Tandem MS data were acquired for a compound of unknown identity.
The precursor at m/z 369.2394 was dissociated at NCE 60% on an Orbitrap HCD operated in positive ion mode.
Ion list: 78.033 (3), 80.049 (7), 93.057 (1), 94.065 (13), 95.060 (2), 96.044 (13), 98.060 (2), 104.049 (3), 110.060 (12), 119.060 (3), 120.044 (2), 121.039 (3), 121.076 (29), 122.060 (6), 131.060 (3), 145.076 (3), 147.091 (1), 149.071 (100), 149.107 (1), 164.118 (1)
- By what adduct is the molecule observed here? [M+H]+
- Which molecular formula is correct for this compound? C20H28N6O
- Exam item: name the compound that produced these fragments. N,N-dimethyl-3-{4-[6-methyl-2-(propan-2-yl)pyrimidin-4-yl]piperazine-1-carbonyl}pyridin-2-amine
- Molecular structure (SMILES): Cc1cc(N2CCN(C(=O)c3cccnc3N(C)C)CC2)nc(C(C)C)n1
